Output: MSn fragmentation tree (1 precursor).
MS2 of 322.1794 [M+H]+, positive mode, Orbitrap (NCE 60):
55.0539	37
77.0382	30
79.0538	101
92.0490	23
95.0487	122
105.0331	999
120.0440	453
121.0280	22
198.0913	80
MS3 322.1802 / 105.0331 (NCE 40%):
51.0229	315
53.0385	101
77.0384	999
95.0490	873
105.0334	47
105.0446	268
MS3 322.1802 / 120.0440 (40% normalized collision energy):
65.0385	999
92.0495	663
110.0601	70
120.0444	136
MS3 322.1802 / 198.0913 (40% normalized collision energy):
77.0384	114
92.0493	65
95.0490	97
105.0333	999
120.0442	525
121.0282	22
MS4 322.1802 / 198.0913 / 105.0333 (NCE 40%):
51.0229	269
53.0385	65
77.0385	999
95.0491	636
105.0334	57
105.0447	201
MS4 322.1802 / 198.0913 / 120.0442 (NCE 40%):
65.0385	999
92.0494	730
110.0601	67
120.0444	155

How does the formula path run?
C21H24NO2+, minus C14H19NO gives C7H5O+
C21H24NO2+, minus C14H18O gives C7H6NO+
C21H24NO2+, minus C8H12O gives C13H12NO+, minus C6H7N gives C7H5O+
C21H24NO2+, minus C8H12O gives C13H12NO+, minus C6H6 gives C7H6NO+
From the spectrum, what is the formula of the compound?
C21H23NO2
SMILES:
O=C(CCC1CCCC1)Nc1ccc(C(=O)c2ccccc2)cc1
